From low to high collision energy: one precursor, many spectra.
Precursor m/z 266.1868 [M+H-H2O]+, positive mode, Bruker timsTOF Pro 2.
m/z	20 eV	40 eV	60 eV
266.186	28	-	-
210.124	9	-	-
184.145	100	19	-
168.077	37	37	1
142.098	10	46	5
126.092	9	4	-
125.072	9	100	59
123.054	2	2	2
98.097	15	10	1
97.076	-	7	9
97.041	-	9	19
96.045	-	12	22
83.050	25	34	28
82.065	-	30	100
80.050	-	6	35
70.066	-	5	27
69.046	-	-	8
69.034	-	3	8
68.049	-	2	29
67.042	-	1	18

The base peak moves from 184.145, C9H18N3O+, at the lowest energy to 82.065, C5H8N+, at the highest.
{"fragments": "184.145 C9H18N3O+, 168.077 C7H10N3O2+, 142.098 C6H12N3O+, 125.072 C6H9N2O+, 98.097 C6H12N+, 97.041 C4H5N2O+, 96.045 C5H6NO+, 83.050 C5H7O+", "formula": "C14H25N3O3", "smiles": "CC(C)N1C(=O)NC2CN(C(=O)CC(C)(C)O)CCC21"}
